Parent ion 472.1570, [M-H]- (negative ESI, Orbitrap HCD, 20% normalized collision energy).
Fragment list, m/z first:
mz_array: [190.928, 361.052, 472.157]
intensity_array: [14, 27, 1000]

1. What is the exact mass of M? 473.1661
2. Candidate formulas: C16H30ClF5N3O3P (+2.0 ppm), C14H27ClF2N9O3P (+2.5 ppm), C23H25ClF5N3 (-3.0 ppm), C28H27NO4S (-3.8 ppm), C18H23ClF3N9O (-5.0 ppm); 127 CHNOPSFCl formulas within 5 ppm
3. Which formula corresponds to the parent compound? C28H27NO4S
4. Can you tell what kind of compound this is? Organic oxygen compounds > Organooxygen compounds > Carbonyl compounds
5. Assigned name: raloxifene
6. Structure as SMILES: O=C(c1ccc(OCCN2CCCCC2)cc1)c1c(-c2ccc(O)cc2)sc2cc(O)ccc12
